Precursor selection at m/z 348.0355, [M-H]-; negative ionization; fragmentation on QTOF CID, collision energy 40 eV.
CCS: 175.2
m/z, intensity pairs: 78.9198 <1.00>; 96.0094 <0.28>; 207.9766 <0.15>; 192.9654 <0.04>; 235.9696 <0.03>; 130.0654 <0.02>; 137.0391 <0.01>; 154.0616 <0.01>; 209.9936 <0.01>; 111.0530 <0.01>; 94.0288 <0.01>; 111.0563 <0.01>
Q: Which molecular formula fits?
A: C15H16BrN3O2
Q: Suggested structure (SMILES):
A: Cc1cc(CNC(=O)NC2CCc3c(Br)cccc32)on1
